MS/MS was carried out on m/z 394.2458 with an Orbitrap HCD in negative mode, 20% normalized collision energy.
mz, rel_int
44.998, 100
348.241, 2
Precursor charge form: [M+HCOO]-. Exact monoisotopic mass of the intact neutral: 349.2478. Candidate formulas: C18H31N5O2 (-0.5 ppm), C18H39NOS2 (+0.8 ppm), C13H32ClN9 (+1.9 ppm), C17H35NO6 (+3.3 ppm), C15H32FN5O3 (-3.8 ppm). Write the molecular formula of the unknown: C18H31N5O2. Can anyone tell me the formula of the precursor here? C19H32N5O4-. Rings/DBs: 6. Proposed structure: CC1Nc2ccnn2C(C)C1CCC(=O)NCC(C)N1CCOCC1.
